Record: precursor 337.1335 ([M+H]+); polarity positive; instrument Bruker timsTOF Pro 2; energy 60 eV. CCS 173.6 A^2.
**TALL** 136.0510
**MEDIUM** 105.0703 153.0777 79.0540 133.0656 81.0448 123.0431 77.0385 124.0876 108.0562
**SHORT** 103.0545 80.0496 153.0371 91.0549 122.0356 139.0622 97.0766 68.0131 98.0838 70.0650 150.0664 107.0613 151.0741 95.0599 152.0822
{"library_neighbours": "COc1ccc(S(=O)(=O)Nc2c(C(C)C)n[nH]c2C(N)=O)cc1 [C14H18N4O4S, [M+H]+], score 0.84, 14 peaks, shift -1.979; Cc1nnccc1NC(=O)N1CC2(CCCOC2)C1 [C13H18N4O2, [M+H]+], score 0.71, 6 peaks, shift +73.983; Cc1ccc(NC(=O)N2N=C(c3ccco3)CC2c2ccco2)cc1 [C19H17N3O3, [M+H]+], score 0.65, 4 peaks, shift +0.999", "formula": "C15H20N4O3S", "diagnostic_ions": "77.0385 = phenyl", "smiles": "CC(C)c1n[nH]c(C(N)=O)c1NS(=O)(=O)c1ccc(C)c(C)c1"}
